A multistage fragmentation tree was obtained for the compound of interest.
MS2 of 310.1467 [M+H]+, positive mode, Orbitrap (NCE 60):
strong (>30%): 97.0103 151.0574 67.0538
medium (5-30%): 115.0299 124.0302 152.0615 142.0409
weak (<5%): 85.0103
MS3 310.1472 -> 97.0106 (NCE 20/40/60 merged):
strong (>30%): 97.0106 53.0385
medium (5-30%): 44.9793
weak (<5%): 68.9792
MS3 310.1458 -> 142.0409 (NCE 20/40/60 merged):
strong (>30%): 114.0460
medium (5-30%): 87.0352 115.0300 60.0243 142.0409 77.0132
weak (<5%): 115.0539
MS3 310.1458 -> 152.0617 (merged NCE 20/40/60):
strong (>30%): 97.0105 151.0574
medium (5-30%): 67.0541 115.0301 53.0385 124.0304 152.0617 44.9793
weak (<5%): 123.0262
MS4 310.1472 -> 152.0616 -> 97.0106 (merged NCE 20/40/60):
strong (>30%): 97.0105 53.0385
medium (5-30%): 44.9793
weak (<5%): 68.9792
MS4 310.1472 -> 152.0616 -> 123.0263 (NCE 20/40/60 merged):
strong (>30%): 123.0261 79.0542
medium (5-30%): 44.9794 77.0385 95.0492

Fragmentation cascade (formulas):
C16H24NO3S+ -(C11H19NO3)-> C5H5S+
Formula: C16H23NO3S
Smiles: CN(CC1COCCO1)C(=O)C1(c2cccs2)CCCC1
